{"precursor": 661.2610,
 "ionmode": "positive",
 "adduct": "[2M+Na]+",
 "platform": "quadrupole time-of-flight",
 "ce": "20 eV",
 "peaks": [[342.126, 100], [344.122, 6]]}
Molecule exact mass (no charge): 319.1354. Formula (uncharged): C16H21N3O2S.
